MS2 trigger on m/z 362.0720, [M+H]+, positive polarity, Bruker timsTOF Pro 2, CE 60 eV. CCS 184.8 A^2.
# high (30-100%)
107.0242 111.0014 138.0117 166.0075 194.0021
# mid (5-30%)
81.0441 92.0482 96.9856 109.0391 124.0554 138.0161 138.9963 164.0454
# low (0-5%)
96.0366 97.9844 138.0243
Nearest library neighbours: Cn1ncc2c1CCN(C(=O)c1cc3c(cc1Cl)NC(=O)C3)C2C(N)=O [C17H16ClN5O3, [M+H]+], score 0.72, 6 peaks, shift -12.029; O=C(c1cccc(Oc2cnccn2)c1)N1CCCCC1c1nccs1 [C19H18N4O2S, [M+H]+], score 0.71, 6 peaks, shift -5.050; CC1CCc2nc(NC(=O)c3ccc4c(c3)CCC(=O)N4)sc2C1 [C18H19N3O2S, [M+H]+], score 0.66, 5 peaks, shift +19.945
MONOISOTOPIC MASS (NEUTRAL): 361.0645
Molecular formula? C15H12FN5O3S
Substructure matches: amide, thioether, benzene ring, pyrimidine, aryl fluoride
SMILES: Cc1nc2c(=O)[nH]c(SCC(=O)Nc3ccc(F)cc3)nc2nc1O
